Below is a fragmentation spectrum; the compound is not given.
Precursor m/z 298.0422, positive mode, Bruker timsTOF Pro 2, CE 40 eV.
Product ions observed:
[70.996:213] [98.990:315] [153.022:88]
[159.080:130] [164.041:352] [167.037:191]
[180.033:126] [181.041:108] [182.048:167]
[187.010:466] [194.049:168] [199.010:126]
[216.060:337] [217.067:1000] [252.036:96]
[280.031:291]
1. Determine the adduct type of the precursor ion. [M+H]+
2. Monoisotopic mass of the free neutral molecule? 297.0339
3. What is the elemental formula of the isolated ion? C12H13ClN3O2S+
4. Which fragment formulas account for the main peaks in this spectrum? 280.031 C12H11ClN3OS+, 217.067 C11H11N3S+, 216.060 C11H10N3S+
5. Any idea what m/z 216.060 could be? C11H10N3S+
6. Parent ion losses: H2O (water) to 280.031
7. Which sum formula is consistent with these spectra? C12H12ClN3O2S
8. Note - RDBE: 8
9. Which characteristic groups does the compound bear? carboxylic acid; pyrazole; thiazole; aryl chloride
10. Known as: 2-[2-(4-chloro-1,5-dimethyl-1H-pyrazol-3-yl)ethenyl]-5-methyl-1,3-thiazole-4-carboxylic acid
11. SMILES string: Cc1sc(C=Cc2nn(C)c(C)c2Cl)nc1C(=O)O
